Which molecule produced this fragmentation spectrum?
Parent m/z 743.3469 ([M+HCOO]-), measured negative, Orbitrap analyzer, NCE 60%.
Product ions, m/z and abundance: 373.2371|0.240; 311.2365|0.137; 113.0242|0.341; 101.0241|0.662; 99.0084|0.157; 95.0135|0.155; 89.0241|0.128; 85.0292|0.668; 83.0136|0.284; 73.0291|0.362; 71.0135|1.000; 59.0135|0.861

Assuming [M+HCOO]-, what neutral mass results? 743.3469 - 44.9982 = 698.3487 Da.
392 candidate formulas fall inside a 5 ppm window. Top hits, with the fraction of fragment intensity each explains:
C27H46F4N10O7 0.0 ppm, 100%
C31H50N6O12 0.0 ppm, 100%
C39H54O9S -0.2 ppm, 100%
C33H53F3O12 -0.3 ppm, 100%
C35H54O14 -3.8 ppm, 100%
Equal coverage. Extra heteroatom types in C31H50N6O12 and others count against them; C35H54O14 stands (-3.8 ppm, RDBE 9).
Assigned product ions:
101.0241 C4H5O3-, loss of C32H50O13
85.0292 C4H5O2-, loss of C32H50O14
73.0291 C3H5O2-, loss of C33H50O14
71.0135 C3H3O2-, loss of C33H52O14
59.0135 C2H3O2-, loss of C34H52O14; acetate or sugar cross-ring ion
Annotation: CC12CCC(OC3OC(CO)C(O)C(OC4OC(CO)C(O)C(O)C4O)C3O)CC1CCC1C2CCC2(C)C(=C3COC(=O)C3)CCC12O, C35H54O14
What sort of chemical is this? Steroids and steroid derivatives / Steroidal glycosides
